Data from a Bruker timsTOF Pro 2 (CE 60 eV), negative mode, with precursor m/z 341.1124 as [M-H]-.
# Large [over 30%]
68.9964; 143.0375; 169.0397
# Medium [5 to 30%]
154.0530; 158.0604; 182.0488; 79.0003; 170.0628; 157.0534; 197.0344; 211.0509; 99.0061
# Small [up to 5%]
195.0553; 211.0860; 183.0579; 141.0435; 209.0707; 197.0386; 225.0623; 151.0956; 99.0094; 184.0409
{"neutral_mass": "342.1191", "precursor_ion": "C16H16F3N2O3-", "fragments": "182.0488 C11H6N2O-; 169.0397 C10H5N2O-; 158.0604 C10H8NO-; 143.0375 C9H5NO-; 68.9964 CF3-", "formula": "C16H17F3N2O3", "smiles": "COc1cc(CNC(=O)C(C)OCC(F)(F)F)c2ccccc2n1"}
